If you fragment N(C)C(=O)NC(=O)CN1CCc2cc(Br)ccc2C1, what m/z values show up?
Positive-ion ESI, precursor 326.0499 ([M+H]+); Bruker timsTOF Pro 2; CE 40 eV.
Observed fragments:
#M/Z,RelativeIntensity
224.007,1.00
118.079,0.18
145.089,0.14
144.082,0.13
116.063,0.12
85.040,0.10
115.052,0.05
Collision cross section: 168.9
